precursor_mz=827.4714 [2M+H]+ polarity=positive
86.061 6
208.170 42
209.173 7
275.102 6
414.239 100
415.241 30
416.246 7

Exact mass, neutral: 413.2315. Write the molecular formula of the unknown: C23H31N3O4. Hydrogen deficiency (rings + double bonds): 10. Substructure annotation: amide; methoxy; benzene ring; pyrimidine. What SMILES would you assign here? COc1cc2ncn(CCCC(=O)NC(C)C3CC4CCC3C4)c(=O)c2cc1OC. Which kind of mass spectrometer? Bruker timsTOF Pro 2. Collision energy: 20/40/60 eV combined. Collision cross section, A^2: 284.2.
